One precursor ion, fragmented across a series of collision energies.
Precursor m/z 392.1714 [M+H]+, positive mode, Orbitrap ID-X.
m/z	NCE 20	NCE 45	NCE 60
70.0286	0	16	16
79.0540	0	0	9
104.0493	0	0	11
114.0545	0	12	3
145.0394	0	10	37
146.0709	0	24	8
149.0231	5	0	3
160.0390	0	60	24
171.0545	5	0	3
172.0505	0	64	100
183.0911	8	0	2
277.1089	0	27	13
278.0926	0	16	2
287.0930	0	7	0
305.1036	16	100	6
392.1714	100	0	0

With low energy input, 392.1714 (C21H22N5O3+) is the prominent product ion; with high energy input, 172.0505 (C9H6N3O+) is.
Which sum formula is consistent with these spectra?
C21H21N5O3
Identify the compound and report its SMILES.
Cc1c(NC(=O)c2ccc(-n3cnnc3)cc2)cccc1C(=O)N1CCOCC1
